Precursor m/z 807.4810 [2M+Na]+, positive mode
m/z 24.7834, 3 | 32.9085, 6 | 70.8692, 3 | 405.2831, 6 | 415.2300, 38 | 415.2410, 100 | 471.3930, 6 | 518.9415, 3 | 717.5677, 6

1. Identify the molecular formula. C25H32N2O2
2. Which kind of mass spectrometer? Bruker timsTOF Pro 2
3. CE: 20 eV
4. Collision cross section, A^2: 222.8
